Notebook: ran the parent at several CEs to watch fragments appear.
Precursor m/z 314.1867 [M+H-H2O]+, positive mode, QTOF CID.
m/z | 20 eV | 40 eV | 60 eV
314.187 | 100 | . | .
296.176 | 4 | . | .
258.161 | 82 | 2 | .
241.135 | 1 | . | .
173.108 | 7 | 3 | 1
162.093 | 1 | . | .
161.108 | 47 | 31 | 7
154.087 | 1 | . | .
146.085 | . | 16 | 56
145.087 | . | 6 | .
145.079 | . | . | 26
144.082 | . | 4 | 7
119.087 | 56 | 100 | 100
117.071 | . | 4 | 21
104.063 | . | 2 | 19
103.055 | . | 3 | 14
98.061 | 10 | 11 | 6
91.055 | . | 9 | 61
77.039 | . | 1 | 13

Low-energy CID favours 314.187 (C18H24N3O2+), whereas high-energy CID favours 119.087 (C9H11+).
- Exercise: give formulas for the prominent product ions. 258.161 C15H20N3O+; 161.108 C10H13N2+; 146.085 C9H10N2+; 119.087 C9H11+; 117.071 C9H9+; 104.063 C8H8+; 103.055 C8H7+; 98.061 C5H8NO+
- Best-fit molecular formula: C18H25N3O3
- Annotation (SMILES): CCN(CC(=O)O)C1CC(NC(=O)C2Cc3ccccc3CN2)C1
- Compound: 2-{ethyl[3-(1,2,3,4-tetrahydroisoquinoline-3-amido)cyclobutyl]amino}acetic acid
